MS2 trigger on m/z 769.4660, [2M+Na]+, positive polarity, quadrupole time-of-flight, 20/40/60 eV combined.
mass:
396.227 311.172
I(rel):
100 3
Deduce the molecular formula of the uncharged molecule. C21H31N3O3
Precursor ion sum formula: C42H62N6NaO6+
What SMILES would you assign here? CC(C)NC(=O)N1CCCC1C(=O)N1CCC(OCc2ccccc2)CC1
What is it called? (2S)-2-[4-(benzyloxy)piperidine-1-carbonyl]-N-(propan-2-yl)pyrrolidine-1-carboxamide
